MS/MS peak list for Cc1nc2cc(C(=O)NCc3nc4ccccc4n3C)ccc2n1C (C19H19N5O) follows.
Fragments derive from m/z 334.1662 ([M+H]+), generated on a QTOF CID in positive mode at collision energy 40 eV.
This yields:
mz|Int. (%)|ion
173.071|100|C10H9N2O+
145.077|25|C9H9N2+
130.053|5|C8H6N2+
Ion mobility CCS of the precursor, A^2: 187.9
